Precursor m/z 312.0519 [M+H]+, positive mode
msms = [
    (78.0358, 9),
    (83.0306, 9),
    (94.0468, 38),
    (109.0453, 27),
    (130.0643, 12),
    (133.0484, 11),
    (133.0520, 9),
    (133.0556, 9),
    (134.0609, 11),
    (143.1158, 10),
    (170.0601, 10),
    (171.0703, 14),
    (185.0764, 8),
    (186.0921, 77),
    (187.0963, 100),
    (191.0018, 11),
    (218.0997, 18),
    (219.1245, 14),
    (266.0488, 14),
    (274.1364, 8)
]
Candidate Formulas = C9H15ClFN5S2 (+1.5 ppm), C11H12F3NO4S (+2.3 ppm), C13H14Cl2F3N (-2.9 ppm), C9H9N7O4S (+3.1 ppm), C10H10FN7S2 (+7.4 ppm); 66 CHNOPSFCl formulas within 10 ppm
Formula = C11H12F3NO4S
Smiles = Cc1ccc(S(=O)(=O)NC(CC(F)F)C(=O)O)cc1F
Instrument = Bruker timsTOF Pro 2
Collision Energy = stepped 20/40/60 eV
Ccs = 170.8
